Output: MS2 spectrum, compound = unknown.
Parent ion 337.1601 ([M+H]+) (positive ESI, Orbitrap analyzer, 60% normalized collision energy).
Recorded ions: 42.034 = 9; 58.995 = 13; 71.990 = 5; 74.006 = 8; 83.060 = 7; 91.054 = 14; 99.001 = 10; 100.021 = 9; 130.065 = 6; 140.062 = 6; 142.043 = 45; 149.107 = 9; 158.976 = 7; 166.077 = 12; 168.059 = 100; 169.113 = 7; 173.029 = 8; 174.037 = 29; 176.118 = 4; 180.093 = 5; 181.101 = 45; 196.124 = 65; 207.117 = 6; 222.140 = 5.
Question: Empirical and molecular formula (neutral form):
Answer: C15H21FN6S
Question: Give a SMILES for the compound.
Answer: Cc1nnc(N2CCN(c3ncnc(C(C)(C)C)c3F)CC2)s1
